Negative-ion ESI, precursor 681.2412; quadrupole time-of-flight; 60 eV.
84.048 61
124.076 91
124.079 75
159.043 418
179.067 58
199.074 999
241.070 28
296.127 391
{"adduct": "[2M-H]-", "formula": "C17H18F3NO3", "smiles": "O=C(O)C1(C(=O)N2CCCC(c3cccc(C(F)(F)F)c3)C2)CC1", "name": "1-{3-[3-(trifluoromethyl)phenyl]piperidine-1-carbonyl}cyclopropane-1-carboxylic acid"}
